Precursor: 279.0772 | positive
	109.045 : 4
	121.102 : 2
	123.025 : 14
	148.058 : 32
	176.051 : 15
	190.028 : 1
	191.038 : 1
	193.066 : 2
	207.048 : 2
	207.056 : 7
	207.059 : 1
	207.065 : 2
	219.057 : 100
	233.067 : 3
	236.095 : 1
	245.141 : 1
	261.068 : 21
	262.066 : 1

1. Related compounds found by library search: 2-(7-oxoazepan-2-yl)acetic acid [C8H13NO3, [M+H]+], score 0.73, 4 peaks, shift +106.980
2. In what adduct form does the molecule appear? [M+H]+
3. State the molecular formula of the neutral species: C13H11FN2O4
4. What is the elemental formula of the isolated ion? C13H12FN2O4+
5. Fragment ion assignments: 261.068 C13H10FN2O3+, 219.057 C11H8FN2O2+, 148.058 C9H7FN+
6. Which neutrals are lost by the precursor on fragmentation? H2O (water) to 261.068, C2H4O2 (acetic acid) to 219.057
7. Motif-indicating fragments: 109.045 = fluorobenzyl
8. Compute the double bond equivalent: 9
9. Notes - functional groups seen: carboxylic acid; amide; benzene ring; aryl fluoride
10. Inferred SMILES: O=C(O)CCNC(=O)c1cc(-c2ccc(F)cc2)on1
11. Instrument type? Bruker timsTOF Pro 2
12. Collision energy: 20 eV
13. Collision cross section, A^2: 161.7
